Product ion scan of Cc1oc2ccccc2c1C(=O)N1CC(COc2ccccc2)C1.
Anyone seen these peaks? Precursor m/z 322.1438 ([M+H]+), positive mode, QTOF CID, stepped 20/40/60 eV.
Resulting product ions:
abundant (above 30% of base peak) | 159.045 [C10H7O2+]
less abundant (5-30%) | 322.145 [C20H20NO3+], 103.055 [C8H7+], 77.039 [C6H5+], 131.050 [C9H7O+]
low abundance (below 5%) | 91.055 [C7H7+], 107.049 [C7H7O+]
